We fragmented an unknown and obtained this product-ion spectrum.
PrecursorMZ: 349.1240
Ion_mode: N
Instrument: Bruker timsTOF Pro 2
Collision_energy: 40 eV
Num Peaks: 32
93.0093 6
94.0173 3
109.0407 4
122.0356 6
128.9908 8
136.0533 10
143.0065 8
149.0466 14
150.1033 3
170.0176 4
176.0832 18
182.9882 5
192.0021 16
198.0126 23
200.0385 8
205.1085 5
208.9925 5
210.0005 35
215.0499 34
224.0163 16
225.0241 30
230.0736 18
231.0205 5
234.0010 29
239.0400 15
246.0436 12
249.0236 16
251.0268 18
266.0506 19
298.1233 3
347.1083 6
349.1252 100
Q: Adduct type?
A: [M-H]-
Q: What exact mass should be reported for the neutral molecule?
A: 350.1310
Q: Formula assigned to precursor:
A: C17H19ClFN4O-
Q: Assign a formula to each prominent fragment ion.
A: 266.0506 C12H10ClFN3O-; 234.0010 C11H4ClFN2O-; 230.0736 C12H9FN3O-; 198.0126 C9H6ClFNO-; 176.0832 C9H10N3O-
Q: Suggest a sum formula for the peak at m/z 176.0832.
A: C9H10N3O-
Q: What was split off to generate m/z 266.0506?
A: C5H9N
Q: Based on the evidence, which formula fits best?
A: C17H20ClFN4O
Q: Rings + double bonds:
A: 9
Q: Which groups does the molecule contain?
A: amide, secondary amine, benzene ring, piperidine, pyrazole, aryl fluoride, aryl chloride
Q: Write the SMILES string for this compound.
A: CN(Cc1ccc(Cl)c(F)c1)C(=O)c1cn[nH]c1C1CCCCN1
